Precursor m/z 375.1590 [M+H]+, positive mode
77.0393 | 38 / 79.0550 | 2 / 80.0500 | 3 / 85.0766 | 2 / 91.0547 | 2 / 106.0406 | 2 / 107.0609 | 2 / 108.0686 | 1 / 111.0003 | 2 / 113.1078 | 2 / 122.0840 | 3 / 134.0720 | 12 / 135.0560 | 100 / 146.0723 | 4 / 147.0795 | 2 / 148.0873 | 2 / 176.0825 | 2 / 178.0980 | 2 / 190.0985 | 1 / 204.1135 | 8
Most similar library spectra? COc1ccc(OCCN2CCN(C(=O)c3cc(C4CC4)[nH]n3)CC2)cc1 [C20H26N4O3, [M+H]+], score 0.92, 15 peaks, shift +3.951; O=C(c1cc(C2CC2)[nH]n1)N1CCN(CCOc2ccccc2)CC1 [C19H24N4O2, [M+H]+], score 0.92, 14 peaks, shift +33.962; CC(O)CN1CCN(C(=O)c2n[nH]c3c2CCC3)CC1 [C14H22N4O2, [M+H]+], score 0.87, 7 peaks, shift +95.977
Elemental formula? C19H23ClN4O2
Any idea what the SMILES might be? O=C(c1cc(C2CC2)[nH]n1)N1CCN(CCOc2ccc(Cl)cc2)CC1
Which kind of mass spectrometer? Bruker timsTOF Pro 2
Which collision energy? 60 eV
CCS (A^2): 200.0
